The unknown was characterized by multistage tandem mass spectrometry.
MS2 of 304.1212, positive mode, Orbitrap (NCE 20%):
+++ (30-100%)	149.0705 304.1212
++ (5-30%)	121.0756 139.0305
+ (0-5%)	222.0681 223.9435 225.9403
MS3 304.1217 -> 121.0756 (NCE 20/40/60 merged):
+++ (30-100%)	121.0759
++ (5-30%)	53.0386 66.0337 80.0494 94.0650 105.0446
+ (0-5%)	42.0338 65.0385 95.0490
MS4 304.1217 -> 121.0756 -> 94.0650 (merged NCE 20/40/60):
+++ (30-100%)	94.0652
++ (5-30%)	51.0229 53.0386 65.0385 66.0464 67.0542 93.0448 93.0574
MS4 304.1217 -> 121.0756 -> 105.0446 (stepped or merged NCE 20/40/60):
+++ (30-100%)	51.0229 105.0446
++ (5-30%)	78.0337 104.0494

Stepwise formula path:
C16H19ClN3O+ -(C9H10ClNO)-> C7H9N2+ -(CHN)-> C6H8N+
C16H19ClN3O+ -(C9H10ClNO)-> C7H9N2+ -(CH4)-> C6H5N2+
adduct	[M+H]+
formula	C16H18ClN3O
smiles	Cn1cc(C2CC2C(=O)NCCc2ccc(Cl)cc2)cn1
